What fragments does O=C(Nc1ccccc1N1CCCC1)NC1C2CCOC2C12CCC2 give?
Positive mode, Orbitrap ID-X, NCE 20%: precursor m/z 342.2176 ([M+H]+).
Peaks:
163.1230 229 C10H15N2+
189.1023 999 C11H13N2O+
342.2174 365 C20H28N3O2+
